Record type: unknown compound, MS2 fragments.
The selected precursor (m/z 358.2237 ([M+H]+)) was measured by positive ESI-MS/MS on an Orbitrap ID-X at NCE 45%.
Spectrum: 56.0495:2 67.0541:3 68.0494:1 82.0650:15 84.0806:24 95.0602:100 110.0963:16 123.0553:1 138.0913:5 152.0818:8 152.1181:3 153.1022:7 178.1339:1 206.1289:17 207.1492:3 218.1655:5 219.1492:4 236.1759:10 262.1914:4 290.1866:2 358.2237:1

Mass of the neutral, [M+H]+ basis: 358.2237 - 1.0073 = 357.2164 Da
At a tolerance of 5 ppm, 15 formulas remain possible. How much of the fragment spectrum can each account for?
C19H27N5O2 -0.1 ppm, 100%
C16H28FN5O3 -3.3 ppm, 99%
C17H32N3O3P -4.8 ppm, 99%
Most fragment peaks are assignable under C19H27N5O2, so it is kept (-0.1 ppm, RDBE 9).
Key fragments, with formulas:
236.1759 C13H22N3O+, loss of C6H6N2O
206.1289 C11H16N3O+, loss of C8H12N2O
152.0818 C7H10N3O+, loss of C12H18N2O
110.0963 C7H12N+, loss of C12H16N4O2
95.0602 C5H7N2+, loss of C14H21N3O2
84.0806 C5H10N+, loss of C14H18N4O2
82.0650 C5H8N+, loss of C14H20N4O2
Rough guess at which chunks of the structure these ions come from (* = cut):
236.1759 *N1CCC(COc2ccc(C(C)(C)C)nn2)C1
206.1289 *CC1CCN(C(=O)C(C)n2cccn2)C1
95.0602 *C(C)n1cccn1
84.0806 *CC1CCN(*)C1
Our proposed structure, CC(C(=O)N1CCC(COc2ccc(C(C)(C)C)nn2)C1)n1cccn1, matches the formula C19H27N5O2.
